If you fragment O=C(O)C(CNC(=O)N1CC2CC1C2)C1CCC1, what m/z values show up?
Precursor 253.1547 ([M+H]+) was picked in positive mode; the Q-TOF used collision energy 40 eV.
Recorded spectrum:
strong (>30%): 67.0545 [C5H7+] 110.0603 [C6H8NO+]
medium (5-30%): 65.0387 [C5H5+] 79.0540 [C6H7+] 81.0694 [C6H9+] 84.0804 [C5H10N+] 128.0713 [C6H10NO2+]
weak (<5%): 109.0642 [C7H9O+] 126.0906 [C7H12NO+] 139.0874 [C7H11N2O+]
Ion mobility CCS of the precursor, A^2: 159.0
